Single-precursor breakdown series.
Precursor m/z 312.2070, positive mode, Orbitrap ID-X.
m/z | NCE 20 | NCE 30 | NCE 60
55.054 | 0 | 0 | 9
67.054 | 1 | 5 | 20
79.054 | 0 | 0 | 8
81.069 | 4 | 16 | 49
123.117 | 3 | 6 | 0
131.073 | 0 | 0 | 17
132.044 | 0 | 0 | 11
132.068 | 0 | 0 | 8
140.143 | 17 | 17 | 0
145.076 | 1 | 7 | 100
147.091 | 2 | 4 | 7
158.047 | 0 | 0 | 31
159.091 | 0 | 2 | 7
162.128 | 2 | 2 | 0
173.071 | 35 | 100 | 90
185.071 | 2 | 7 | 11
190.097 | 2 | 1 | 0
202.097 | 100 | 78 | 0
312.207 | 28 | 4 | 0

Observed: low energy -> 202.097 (C11H12N3O+) base peak; high energy -> 145.076 (C9H9N2+) base peak.
Which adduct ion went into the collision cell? [M+H]+
What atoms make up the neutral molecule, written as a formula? C19H25N3O
2D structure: c1c(NC(=O)N2CC3CCCCCCC32)ccc2ccn(C)c12
